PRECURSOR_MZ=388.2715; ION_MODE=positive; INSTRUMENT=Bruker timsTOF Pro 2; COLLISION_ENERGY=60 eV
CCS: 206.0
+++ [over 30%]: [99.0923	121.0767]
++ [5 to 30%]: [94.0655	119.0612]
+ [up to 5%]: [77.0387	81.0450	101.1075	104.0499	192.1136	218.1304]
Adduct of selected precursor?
[M+H]+
Which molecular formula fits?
C21H33N5O2
Functional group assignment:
amide; tertiary amine; piperazine; pyrazole
What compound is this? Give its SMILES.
CN(C(=O)CN1CCN(C(=O)C2CCc3cn[nH]c3C2)CC1)C1CCCCC1
